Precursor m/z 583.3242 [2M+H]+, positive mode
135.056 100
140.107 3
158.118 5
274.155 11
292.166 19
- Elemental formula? C15H21N3O3
- Formula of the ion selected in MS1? C30H43N6O6+
- Proposed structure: O=C(O)CCC1CCCN(C(=O)c2cc(C3CC3)[nH]n2)C1
- Instrument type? Bruker timsTOF Pro 2
- CE: 60 eV
- CCS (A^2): 233.8
